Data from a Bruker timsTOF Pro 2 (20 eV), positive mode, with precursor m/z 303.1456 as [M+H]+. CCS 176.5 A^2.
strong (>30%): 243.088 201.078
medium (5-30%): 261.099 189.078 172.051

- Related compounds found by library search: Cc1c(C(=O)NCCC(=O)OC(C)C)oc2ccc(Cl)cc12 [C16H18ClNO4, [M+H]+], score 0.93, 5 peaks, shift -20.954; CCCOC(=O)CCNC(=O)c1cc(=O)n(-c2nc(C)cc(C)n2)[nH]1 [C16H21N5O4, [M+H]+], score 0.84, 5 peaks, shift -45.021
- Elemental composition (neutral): C15H18N4O3
- Key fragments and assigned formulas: 261.099 C12H13N4O3+; 243.088 C12H11N4O2+; 201.078 C10H9N4O+; 189.078 C9H9N4O+; 172.051 C9H6N3O+
- Observed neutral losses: C3H6 (propene) to 261.099
- Count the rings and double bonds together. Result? 9
- Known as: propan-2-yl 3-[(2-phenyl-2H-1,2,3-triazol-4-yl)formamido]propanoate
- Which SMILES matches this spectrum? CC(C)OC(=O)CCNC(=O)c1cnn(-c2ccccc2)n1
